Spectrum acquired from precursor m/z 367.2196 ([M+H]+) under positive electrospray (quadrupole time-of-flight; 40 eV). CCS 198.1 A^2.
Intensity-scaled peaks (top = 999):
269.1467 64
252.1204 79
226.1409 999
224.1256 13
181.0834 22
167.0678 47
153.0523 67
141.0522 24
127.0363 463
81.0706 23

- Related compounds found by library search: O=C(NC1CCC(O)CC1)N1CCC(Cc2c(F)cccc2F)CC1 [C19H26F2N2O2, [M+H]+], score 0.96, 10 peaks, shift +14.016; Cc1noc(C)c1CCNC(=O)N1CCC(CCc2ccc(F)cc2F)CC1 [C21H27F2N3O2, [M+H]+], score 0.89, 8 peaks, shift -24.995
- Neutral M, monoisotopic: 366.2119
- Chemical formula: C20H28F2N2O2
- Annotated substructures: alcohol; urea; benzene ring; piperidine; aryl fluoride
- Best-matching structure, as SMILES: O=C(NC1CCC(O)CC1)N1CCC(CCc2ccc(F)cc2F)CC1
